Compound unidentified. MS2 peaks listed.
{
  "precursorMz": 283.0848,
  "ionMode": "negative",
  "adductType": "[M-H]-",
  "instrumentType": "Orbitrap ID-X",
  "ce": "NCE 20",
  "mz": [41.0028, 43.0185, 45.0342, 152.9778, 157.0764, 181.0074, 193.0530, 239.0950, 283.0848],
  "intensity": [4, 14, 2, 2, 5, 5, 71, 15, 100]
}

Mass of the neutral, [M-H]- basis: 283.0848 + 1.0073 = 284.0921 Da
Taking C13H17ClN2O3 from the 15 candidates at 5 ppm (-2.4 ppm error, RDBE 6).
The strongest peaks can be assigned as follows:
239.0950 C12H16ClN2O-, loss of carbon dioxide (CO2)
193.0530 C10H10ClN2-, loss of C3H6O3
157.0764 C10H9N2-, loss of C3H7ClO3
43.0185 C2H3O-, loss of C11H13ClN2O2
41.0028 C2HO-, loss of C11H15ClN2O2
Annotated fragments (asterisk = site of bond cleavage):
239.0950 *c1cnc(N2CCCC(OCC)C2)c(Cl)c1
193.0530 *c1cnc(N2CCCC(*)C2)c(Cl)c1
So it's CCOC1CCCN(c2ncc(C(=O)O)cc2Cl)C1, which fits C13H17ClN2O3.
Can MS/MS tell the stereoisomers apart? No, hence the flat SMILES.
